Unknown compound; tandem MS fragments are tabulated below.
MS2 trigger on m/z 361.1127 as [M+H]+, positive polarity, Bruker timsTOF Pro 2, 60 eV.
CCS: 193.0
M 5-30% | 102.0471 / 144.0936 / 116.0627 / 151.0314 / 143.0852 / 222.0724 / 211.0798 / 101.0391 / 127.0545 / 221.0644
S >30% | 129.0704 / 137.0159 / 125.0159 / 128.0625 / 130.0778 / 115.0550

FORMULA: C19H18ClFN2O2
SMILES: CC1CC(C(=O)Nc2ccc(F)c(C(N)=O)c2)(c2cccc(Cl)c2)C1
NAME: 5-[1-(3-chlorophenyl)-3-methylcyclobutaneamido]-2-fluorobenzamide
